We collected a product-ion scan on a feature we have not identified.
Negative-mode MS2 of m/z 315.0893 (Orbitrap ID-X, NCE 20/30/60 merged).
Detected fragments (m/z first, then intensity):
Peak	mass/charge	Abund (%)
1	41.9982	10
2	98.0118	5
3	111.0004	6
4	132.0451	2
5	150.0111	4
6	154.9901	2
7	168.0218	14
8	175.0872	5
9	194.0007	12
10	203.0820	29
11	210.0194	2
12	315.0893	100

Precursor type [M-H]-; M(neutral) = 315.0893 + 1.0073 = 316.0966 Da.
33 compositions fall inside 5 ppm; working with C17H17ClN2O2 (-4.0 ppm; RDBE 10).
Diagnostic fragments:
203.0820 C11H11N2O2-, loss of C6H5Cl
194.0007 C9H5ClNO2-, loss of C8H11N
175.0872 C10H11N2O-, loss of C7H5ClO
168.0218 C8H7ClNO-, loss of C9H9NO
150.0111 C8H5ClN-, loss of C9H11NO2
111.0004 C6H4Cl-, loss of C11H12N2O2
98.0118 C3H2N2O2-, loss of C14H14Cl
41.9982 CNO-, loss of C16H16ClNO; cyanate
Explained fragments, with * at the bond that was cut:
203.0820 *C(=O)NCC(=O)NC(C)c1ccccc1
194.0007 *C(=O)CNC(=O)c1cccc(Cl)c1
175.0872 *NCC(=O)NC(C)c1ccccc1
168.0218 *CNC(=O)c1cccc(Cl)c1
Final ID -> C(C)(NC(=O)CNC(=O)c1cccc(Cl)c1)c1ccccc1 | C17H17ClN2O2
